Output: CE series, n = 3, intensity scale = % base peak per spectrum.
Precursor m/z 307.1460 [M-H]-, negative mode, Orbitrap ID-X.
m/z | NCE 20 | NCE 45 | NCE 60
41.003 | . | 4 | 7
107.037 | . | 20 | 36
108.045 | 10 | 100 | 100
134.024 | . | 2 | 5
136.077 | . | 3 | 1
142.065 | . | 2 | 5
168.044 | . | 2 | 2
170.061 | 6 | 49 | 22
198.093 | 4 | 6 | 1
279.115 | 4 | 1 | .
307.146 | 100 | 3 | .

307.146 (C19H19N2O2-) rules the low-energy spectrum, and 108.045 (C6H6NO-) rules the high-energy one.
FRAGMENTS	170.061 C11H8NO-, 108.045 C6H6NO-, 107.037 C6H5NO-
FORMULA	C19H20N2O2
SMILES	CCOc1ccccc1NC(=O)CCc1cccc2[nH]ccc12
NAME	N-(2-ETHOXYPHENYL)-3-(1H-INDOL-4-YL)PROPANAMIDE
